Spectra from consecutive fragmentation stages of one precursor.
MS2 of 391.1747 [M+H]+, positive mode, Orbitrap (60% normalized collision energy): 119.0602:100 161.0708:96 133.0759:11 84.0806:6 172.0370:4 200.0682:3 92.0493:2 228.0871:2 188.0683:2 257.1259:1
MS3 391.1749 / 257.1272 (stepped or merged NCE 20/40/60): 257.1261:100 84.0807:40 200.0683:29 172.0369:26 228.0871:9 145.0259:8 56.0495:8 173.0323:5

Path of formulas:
C20H22F3N4O+, minus C7H6N2O gives C13H16F3N2+
formula	C20H21F3N4O
class	Piperazines
smiles	O=c1[nH]c2ccccc2n1CCN1CCN(c2cccc(C(F)(F)F)c2)CC1
name	Flibanserin
